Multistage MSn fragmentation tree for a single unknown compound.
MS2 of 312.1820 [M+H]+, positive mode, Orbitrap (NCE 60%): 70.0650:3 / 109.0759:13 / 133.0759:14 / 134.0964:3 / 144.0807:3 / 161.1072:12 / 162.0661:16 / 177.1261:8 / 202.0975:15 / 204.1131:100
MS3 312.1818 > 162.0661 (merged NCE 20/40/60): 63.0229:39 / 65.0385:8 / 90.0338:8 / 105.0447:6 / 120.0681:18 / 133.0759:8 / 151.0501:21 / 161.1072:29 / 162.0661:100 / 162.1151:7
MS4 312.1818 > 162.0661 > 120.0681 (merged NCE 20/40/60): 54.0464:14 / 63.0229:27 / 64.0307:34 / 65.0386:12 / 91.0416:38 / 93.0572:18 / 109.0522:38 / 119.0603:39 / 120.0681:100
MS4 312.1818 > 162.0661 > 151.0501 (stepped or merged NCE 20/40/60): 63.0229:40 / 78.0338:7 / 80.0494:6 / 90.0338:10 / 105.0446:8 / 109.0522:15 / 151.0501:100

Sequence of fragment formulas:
C17H22N5O+ -(C9H14N2)-> C8H8N3O+ -(CNO)-> C7H8N2+
1. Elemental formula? C17H21N5O
2. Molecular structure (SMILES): c1nc(CC)cc(C(=O)NCc2ccnc(N3CCCC3)c2)n1
